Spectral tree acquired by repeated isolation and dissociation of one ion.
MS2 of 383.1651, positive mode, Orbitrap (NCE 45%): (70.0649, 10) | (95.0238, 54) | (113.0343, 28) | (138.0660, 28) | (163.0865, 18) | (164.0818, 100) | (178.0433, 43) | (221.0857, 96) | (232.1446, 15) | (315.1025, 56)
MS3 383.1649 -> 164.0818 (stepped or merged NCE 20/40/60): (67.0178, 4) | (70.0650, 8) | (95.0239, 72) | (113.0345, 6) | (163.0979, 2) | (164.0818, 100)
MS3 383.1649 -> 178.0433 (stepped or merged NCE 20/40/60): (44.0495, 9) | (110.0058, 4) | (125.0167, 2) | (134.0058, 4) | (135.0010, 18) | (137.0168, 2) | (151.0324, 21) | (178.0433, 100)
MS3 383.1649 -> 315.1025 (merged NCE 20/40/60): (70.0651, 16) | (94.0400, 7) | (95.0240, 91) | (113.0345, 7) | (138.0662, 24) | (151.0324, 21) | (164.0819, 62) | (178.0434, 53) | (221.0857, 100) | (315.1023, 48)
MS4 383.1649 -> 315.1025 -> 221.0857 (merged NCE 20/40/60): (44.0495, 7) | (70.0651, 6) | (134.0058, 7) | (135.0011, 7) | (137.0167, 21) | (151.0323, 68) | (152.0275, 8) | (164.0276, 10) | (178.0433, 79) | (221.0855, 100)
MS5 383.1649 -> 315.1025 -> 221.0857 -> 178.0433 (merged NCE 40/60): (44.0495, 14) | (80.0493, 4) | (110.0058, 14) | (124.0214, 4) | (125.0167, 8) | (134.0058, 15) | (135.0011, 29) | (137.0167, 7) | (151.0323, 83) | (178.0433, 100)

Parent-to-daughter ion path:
C19H23N6OS+ -(C11H13N3S)-> C8H10N3O+
C19H23N6OS+ -(C11H15N3O)-> C8H8N3S+
C19H23N6OS+ -(C5H8)-> C14H15N6OS+ -(C4H2N2O)-> C10H13N4S+ -(C2H5N)-> C8H8N3S+
Adduct	[M+H]+
Formula	C19H22N6OS
Smiles	O=C(c1ccnn1C1CCCC1)N1CCN(c2ncnc3ccsc23)CC1
